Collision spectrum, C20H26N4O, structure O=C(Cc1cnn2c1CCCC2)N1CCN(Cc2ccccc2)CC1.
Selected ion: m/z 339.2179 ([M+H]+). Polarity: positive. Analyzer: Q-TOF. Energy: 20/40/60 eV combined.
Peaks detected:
(91.0548,33) [C7H7+];(107.0611,11) [C6H7N2+];(135.0926,47) [C8H11N2+];(163.0874,4) [C9H11N2O+];(177.1397,14) [C11H17N2+];(225.1396,16);(253.1345,4);(296.1770,3) [C18H22N3O+];(339.2184,100) [C20H27N4O+]
Ion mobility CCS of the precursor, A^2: 182.1
